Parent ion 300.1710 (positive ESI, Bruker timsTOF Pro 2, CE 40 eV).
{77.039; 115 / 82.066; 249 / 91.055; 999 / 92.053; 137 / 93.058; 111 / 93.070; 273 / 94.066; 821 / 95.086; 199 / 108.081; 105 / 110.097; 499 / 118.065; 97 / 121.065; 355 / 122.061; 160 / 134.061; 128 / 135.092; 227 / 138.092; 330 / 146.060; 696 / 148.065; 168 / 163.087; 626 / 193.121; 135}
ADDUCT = [M+H]+
NEUTRAL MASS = 299.1634
CANDIDATE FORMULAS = C17H21N3O2 (+1.2 ppm), C12H22ClN7 (+4.0 ppm), C11H26ClN3O4 (+8.5 ppm), C13H27ClFNO3 (-8.8 ppm); 22 CHNOPSFCl formulas within 10 ppm
FORMULA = C17H21N3O2
PRECURSOR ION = C17H22N3O2+
FRAGMENTS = 146.060 C9H8NO+, 94.066 C6H8N+, 91.055 C7H7+
SMILES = Cc1ccccc1OCc1noc(C2CC3CCC2NC3)n1
